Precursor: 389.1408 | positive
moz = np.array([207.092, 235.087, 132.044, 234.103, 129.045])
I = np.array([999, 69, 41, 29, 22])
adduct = [M+H]+
neutral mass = 388.1336
candidate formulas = C22H17FN4O2 (-0.1 ppm), C21H24O5S (-2.4 ppm), C17H17F5N4O (+3.3 ppm), C17H25F5S2 (+4.5 ppm); 67 CHNOPSFCl formulas within 5 ppm
formula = C22H17FN4O2
fragments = 235.087 C15H11N2O+; 207.092 C14H11N2+; 132.044 C8H6NO+
smiles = O=C(Nc1ccccc1F)NC1N=C(c2ccccc2)c2ccccc2NC1=O
instrument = Orbitrap ID-X
collision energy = NCE 60
